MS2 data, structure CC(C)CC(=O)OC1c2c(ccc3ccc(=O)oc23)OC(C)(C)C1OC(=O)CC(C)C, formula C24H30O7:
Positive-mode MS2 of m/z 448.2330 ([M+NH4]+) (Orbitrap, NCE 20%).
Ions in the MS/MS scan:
Mass,Intensity,Ion
85.065,0.035,C5H9O+
227.071,0.110,C14H11O3+
245.081,0.486,C14H13O4+
329.139,1.000,C19H21O5+
